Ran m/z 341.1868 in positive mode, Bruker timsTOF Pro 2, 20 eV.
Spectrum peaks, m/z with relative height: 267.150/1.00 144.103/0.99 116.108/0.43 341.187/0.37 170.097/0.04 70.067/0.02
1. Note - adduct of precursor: [M+H]+
2. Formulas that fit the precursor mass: C15H27F3N2OS (-0.3 ppm), C20H24N2O3 (+2.4 ppm), C17H28ClF3O (+4.2 ppm), C18H21FN6 (-4.8 ppm), C14H29ClN2O5 (+8.9 ppm); 41 CHNOPSFCl formulas within 10 ppm
3. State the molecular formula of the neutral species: C20H24N2O3
4. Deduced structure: c1ccccc1-c1ccccc1NC(=O)CNC(C)(C)C(=O)OCC
